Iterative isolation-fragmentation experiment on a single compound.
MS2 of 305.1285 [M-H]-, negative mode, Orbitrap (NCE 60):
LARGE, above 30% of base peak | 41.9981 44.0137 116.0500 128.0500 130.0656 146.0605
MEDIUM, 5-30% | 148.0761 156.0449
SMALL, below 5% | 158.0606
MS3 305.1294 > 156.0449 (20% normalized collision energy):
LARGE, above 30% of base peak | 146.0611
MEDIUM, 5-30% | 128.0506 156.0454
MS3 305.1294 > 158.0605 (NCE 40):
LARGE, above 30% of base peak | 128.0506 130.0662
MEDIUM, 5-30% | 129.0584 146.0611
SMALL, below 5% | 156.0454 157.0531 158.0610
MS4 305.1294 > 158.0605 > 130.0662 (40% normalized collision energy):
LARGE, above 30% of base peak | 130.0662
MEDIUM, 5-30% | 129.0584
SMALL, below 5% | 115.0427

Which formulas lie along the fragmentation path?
C19H17N2O2- -(C9H11NO)-> C10H6NO-
C19H17N2O2- -(C9H9NO)-> C10H8NO- -(CO)-> C9H8N-
Question: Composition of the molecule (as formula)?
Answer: C19H18N2O2
Question: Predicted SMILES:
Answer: O=C(Cc1c[nH]c2ccccc12)NC1c2ccccc2CC1O
Question: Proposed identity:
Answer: N-[(1R,2S)-2-hydroxy-2,3-dihydro-1H-inden-1-yl]-2-(1H-indol-3-yl)acetamide
